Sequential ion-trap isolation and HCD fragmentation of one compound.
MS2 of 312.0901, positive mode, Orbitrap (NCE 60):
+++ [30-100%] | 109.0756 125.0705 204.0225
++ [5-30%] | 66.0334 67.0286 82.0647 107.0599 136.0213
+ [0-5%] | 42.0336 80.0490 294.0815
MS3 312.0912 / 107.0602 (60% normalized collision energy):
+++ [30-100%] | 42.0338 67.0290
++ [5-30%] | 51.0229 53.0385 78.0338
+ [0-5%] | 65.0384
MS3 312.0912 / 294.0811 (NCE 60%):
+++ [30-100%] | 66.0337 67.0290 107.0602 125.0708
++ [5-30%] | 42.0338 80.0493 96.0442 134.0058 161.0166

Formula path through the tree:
C15H14N5OS+, minus C9H7N3OS gives C6H7N2+
C15H14N5OS+, minus H2O gives C15H12N5S+
1. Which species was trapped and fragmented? [M+H]+
2. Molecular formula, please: C15H13N5OS
3. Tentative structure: Cc1cc(C)nc(C(=O)Nc2nc(-c3ccccn3)cs2)n1
